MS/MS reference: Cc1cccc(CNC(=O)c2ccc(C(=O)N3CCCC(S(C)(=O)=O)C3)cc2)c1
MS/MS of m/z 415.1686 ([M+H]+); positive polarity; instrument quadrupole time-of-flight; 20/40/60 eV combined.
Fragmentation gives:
strong (>30%): 252.103 [C16H14NO2+]
medium (5-30%): 105.034 [C7H5O+] 105.071 [C8H9+] 179.086 181.090 196.113 [C14H14N+] 415.169 [C22H27N2O4S+]
weak (<5%): 77.040 [C6H5+] 104.026 [C7H4O+] 118.066 [C8H8N+] 180.084 224.108 [C15H14NO+]
Ion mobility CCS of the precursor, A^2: 211.2
